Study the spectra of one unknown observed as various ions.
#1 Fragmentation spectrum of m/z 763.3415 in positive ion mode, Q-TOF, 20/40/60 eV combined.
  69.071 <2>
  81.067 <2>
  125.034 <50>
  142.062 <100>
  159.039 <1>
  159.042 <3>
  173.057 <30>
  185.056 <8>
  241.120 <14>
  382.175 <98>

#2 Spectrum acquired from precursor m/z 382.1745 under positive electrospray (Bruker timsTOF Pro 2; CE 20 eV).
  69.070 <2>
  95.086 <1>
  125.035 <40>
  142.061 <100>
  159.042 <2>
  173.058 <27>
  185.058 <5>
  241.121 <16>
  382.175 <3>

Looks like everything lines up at 381.1671 from 763.3415 as [2M+H]+, 381.1672 from 382.1745 as [M+H]+ neutral.
What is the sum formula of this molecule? C19H22F3N3O2. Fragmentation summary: from the [M+H]+ precursor, 241.121 C14H16F3+; 185.058 C10H8F3+; 173.058 C9H8F3+; 142.061 C5H8N3O2+; 125.035 C5H5N2O2+. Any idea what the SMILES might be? O=C(NC(c1cccc(C(F)(F)F)c1)C1CCCCC1)c1cc(O)n(C)n1.
